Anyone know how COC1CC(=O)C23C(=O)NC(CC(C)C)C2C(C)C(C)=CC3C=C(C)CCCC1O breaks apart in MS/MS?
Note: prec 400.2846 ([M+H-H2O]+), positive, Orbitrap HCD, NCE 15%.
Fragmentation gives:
138.091 | 0.54
166.086 | 0.43
180.102 | 0.05
187.148 | 0.42
194.118 | 0.06
203.180 | 0.14
211.149 | 0.28
218.118 | 0.36 <C13H16NO2+>
219.175 | 0.07 <C15H23O+>
224.128 | 0.12
229.159 | 0.17 <C16H21O+>
272.165 | 0.06 <C17H22NO2+>
274.181 | 0.08 <C17H24NO2+>
280.170 | 0.06 <C19H22NO+>
286.181 | 0.06 <C18H24NO2+>
298.181 | 0.38 <C19H24NO2+>
350.248 | 0.77 <C24H32NO+>
368.259 | 0.95 <C24H34NO2+>
382.276 | 0.17 <C25H36NO2+>
400.286 | 1.00 <C25H38NO3+>
